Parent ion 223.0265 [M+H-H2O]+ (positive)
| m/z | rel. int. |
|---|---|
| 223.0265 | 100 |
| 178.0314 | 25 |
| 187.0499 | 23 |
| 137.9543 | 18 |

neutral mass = 240.0302
formula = C10H9ClN2O3
precursor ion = C10H8ClN2O2+
fragments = 187.0499 C10H7N2O2+
neutral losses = ClH (hydrogen chloride) to 187.0499
rdbe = 7
smiles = O=C(O)c1ccc(Cl)c(N2CCNC2=O)c1
instrument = Orbitrap ID-X
collision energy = 20% (normalized)
